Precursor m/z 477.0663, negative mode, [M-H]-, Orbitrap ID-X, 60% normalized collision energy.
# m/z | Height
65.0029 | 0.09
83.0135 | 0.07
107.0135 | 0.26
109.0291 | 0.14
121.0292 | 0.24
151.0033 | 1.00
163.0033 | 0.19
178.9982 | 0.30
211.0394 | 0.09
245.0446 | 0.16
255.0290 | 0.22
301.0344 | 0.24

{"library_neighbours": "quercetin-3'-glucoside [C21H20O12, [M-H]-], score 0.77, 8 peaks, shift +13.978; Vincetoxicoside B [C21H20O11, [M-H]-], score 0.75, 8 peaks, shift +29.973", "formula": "C21H18O13", "fragments": "301.0344 C15H9O7-, 255.0290 C14H7O5-, 163.0033 C8H3O4-, 151.0033 C7H3O4-, 107.0135 C6H3O2-", "class": "Phenylpropanoids and polyketides > Flavonoids > Flavonoid glycosides", "np_class": "Shikimates and Phenylpropanoids / Flavonoids / Flavonols", "smiles": "C1(Oc2c(-c3ccc(O)c(O)c3)oc3cc(O)cc(O)c3c2=O)OC(C(=O)O)C(O)C(O)C1O", "name": "quercetin 3-O-glucuronide", "reported_from": "Vitis vinifera, Betula pendula and others"}
